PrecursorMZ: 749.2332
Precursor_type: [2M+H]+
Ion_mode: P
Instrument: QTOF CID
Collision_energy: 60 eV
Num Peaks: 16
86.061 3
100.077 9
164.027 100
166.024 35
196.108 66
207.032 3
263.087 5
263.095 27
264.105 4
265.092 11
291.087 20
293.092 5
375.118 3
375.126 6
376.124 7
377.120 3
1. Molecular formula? C18H19ClN4O3
2. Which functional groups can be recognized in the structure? amide; methoxy; benzene ring; indole; pyrrolidine; aryl chloride
3. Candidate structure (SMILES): COC1CC(c2nnc(C)o2)N(C(=O)Cn2ccc3ccc(Cl)cc32)C1
